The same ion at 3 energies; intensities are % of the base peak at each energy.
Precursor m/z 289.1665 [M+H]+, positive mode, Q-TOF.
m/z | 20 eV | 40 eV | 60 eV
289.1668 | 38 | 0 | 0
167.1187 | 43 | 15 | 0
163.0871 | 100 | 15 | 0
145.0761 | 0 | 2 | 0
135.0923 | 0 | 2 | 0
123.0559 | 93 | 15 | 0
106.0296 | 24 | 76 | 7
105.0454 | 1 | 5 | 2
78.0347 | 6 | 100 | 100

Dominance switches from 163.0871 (C9H11N2O+) to 78.0347 (C5H4N+) across the collision energy range.
fragments	167.1187 C9H15N2O+, 163.0871 C9H11N2O+, 123.0559 C6H7N2O+, 106.0296 C6H4NO+, 78.0347 C5H4N+
formula	C15H20N4O2
smiles	CC(C)(C)c1nc(C(C)(C)NC(=O)c2ccccn2)no1
name	N-[2-(5-tert-butyl-1,2,4-oxadiazol-3-yl)propan-2-yl]pyridine-2-carboxamide
